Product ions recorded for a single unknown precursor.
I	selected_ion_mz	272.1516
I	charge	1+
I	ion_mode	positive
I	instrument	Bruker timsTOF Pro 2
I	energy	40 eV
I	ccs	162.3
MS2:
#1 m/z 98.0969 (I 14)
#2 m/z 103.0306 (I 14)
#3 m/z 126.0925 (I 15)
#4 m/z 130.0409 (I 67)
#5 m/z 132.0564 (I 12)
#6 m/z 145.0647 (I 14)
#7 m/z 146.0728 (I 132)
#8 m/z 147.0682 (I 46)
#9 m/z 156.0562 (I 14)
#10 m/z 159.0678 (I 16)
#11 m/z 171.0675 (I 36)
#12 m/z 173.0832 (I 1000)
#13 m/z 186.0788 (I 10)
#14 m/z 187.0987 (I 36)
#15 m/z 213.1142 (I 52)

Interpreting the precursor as [M+H]+ gives M = 272.1516 - 1.0073, i.e. 271.1443 Da.
Of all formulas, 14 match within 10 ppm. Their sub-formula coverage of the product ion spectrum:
C11H18FN5O2 -0.5 ppm, 98%
C12H22N3O2P -2.4 ppm, 97%
C14H17N5O +3.7 ppm, 100%
With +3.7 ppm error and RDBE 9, C14H17N5O fits the fragments better than the alternatives.
Explaining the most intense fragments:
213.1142 C12H13N4+, loss of C2H5NO
187.0987 C10H11N4+, loss of C4H7NO
173.0832 C9H9N4+, loss of C5H9NO
171.0675 C9H7N4+, loss of C5H11NO
147.0682 C7H7N4+, loss of C7H11NO
130.0409 C7H4N3+, loss of C7H14N2O
Portions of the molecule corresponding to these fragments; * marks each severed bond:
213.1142 *CCN(c1ccc2nccnc2n1)C(*)CC
187.0987 *C(CC)N(*)c1ccc2nccnc2n1
173.0832 *CCN(*)c1ccc2nccnc2n1
171.0675 *CCN(*)c1ccc2nccnc2n1
Answer: 3-ethyl-1-methyl-4-{pyrido[2,3-b]pyrazin-6-yl}piperazin-2-one; C14H17N5O; C1CN(C)C(=O)C(CC)N1c1ccc2nccnc2n1
